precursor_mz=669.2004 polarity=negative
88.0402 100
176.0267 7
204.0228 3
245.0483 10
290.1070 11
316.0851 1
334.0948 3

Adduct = [2M-H]-
Neutral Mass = 335.1037
Formula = C16H18ClN3O3
Fragments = 290.1070 C15H17ClN3O-, 245.0483 C13H10ClN2O-, 88.0402 C3H6NO2-
Smiles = Cc1nn(-c2ccc(Cl)cc2)c(C)c1CC(=O)N(C)CC(=O)O
Name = 2-{2-[1-(4-chlorophenyl)-3,5-dimethyl-1H-pyrazol-4-yl]-N-methylacetamido}acetic acid
Instrument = Bruker timsTOF Pro 2
Collision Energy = 60 eV
Ccs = 245.0
